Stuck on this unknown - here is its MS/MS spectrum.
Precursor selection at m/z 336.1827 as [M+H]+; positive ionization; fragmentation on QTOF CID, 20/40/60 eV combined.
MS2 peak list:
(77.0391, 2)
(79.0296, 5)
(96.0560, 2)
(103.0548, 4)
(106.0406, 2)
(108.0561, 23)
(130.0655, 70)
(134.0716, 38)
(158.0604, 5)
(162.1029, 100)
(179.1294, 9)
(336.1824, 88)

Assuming [M+H]+, what neutral mass results? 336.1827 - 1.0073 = 335.1754 Da.
Of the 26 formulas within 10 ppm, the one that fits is C19H21N5O (+2.4 ppm, RDBE 12).
What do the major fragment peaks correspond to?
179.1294 C9H15N4+, loss of C10H7NO
162.1029 C9H12N3+, loss of C10H10N2O
158.0604 C10H8NO+, loss of C9H14N4
134.0716 C7H8N3+, loss of C12H14N2O
130.0655 C9H8N+, loss of C10H14N4O; indolylmethyl (quinolinium)
108.0561 C5H6N3+, loss of C14H16N2O
79.0296 C4H3N2+, loss of C15H19N3O
Possible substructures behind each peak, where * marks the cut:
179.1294 *NC1CCCN(c2ncccn2)C1
162.1029 *C1CCCN(c2ncccn2)C1
158.0604 *C(=O)Cc1c[nH]c2ccccc12
130.0655 *Cc1c[nH]c2ccccc12
So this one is 2-(1H-indol-3-yl)-N-[1-(pyrimidin-2-yl)piperidin-3-yl]acetamide, C19H21N5O, with SMILES O=C(Cc1c[nH]c2ccccc12)NC1CCCN(c2ncccn2)C1.
The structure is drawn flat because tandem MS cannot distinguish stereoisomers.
